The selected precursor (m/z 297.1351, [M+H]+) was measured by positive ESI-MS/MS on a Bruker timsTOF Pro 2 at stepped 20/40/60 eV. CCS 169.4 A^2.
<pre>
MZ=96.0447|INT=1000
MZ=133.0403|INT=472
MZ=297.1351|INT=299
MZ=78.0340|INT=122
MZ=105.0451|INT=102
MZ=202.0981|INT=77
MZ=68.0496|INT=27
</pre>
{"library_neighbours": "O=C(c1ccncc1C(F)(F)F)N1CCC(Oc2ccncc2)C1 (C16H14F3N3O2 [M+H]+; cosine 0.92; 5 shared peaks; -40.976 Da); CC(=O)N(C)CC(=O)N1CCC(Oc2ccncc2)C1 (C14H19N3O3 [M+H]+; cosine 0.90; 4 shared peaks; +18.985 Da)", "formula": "C16H16N4O2", "fragments": "133.0403 C7H5N2O+; 96.0447 C5H6NO+; 78.0340 C5H4N+", "smiles": "Cn1cc(C#N)cc1C(=O)N1CCC(Oc2cccnc2)C1", "name": "1-methyl-5-[3-(pyridin-3-yloxy)pyrrolidine-1-carbonyl]-1H-pyrrole-3-carbonitrile"}
